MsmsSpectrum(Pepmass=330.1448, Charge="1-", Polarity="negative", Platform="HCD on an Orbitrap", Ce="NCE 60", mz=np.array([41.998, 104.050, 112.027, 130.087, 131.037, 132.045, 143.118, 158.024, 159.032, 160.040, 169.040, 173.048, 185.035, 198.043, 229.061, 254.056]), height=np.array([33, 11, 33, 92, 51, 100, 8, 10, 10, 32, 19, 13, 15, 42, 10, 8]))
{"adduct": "[M-H]-", "neutral_mass": "331.1532", "candidate_formulas": "C12H21F4N3O3 (+0.5 ppm), C11H26ClN3O6 (+3.2 ppm), C17H21N3O4 (-3.4 ppm), C9H23ClFN7O3 (-4.3 ppm); 20 CHNOPSFCl formulas within 5 ppm", "formula": "C17H21N3O4", "precursor_ion": "C17H20N3O4-", "smiles": "CNC(=O)C(CC(C)C)NC(=O)c1ccc(-c2ccco2)[nH]c1=O"}
